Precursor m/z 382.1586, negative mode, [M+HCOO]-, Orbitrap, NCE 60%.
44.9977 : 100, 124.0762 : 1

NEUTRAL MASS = 337.1602
CANDIDATE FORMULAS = C8H23F3N7O2P (+0.3 ppm), C17H21F2N3O2 (+0.6 ppm), C10H21F2N9S (-1.4 ppm); 21 CHNOPSFCl formulas within 5 ppm
FORMULA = C17H21F2N3O2
SMILES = CC(NC(=O)NCc1nc(C(C)(C)C)co1)c1cccc(F)c1F
